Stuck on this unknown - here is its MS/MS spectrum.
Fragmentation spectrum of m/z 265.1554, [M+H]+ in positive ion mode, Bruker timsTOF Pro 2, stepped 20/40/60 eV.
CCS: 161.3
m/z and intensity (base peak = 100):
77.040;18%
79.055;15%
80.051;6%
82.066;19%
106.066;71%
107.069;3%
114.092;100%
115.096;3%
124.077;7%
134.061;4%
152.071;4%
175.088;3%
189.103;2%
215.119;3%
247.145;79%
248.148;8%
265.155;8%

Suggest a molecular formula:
C14H20N2O3
What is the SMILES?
CCc1ccnc(C(=O)N2CC(OC)CC2CO)c1
